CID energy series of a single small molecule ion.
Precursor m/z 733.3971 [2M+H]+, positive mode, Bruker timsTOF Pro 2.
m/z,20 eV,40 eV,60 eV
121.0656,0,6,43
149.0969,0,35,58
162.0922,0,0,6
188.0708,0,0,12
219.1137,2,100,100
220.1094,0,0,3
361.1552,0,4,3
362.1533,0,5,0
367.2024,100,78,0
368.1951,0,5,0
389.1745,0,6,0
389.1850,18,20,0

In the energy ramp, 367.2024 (C22H27N2O3+) starts as the base peak and 219.1137 (C12H15N2O2+) ends as it.
Q: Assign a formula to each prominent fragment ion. 367.2024 C22H27N2O3+; 219.1137 C12H15N2O2+; 188.0708 C11H10NO2+; 149.0969 C10H13O+; 121.0656 C8H9O+. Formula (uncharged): C22H26N2O3. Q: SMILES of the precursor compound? CCC(c1cccc(OC)c1)N(C)C(=O)c1ccc2c(c1)CCCC(=O)N2.
